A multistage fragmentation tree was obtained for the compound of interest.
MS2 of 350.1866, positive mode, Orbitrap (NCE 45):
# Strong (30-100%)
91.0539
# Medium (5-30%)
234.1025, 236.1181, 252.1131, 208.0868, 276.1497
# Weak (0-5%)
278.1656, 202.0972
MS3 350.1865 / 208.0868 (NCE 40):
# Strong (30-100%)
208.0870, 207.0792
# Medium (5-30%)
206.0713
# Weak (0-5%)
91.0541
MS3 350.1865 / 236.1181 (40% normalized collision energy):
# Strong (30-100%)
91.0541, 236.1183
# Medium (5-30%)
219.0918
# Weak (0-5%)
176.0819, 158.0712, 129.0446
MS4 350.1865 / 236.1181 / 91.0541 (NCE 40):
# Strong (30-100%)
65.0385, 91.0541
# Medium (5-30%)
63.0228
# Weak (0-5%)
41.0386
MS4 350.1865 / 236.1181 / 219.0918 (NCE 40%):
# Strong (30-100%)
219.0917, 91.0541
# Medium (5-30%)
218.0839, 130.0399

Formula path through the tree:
C21H24N3O2+, minus C8H14O2 gives C13H10N3+
C21H24N3O2+, minus C6H10O2 gives C15H14N3+, minus C8H7N3 gives C7H7+
C21H24N3O2+, minus C6H10O2 gives C15H14N3+, minus H3N gives C15H11N2+
1. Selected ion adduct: [M+H]+
2. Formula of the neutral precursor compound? C21H23N3O2
3. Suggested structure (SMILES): CCOC(=O)c1nc(N(Cc2ccccc2)C(C)C)c2ccccc2n1
